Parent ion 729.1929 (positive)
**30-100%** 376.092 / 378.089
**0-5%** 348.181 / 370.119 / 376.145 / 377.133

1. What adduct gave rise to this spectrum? [2M+Na]+
2. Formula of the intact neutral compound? C17H20ClNO5
3. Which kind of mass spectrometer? Bruker timsTOF Pro 2
4. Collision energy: 20/40/60 eV combined
5. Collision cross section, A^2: 246.6
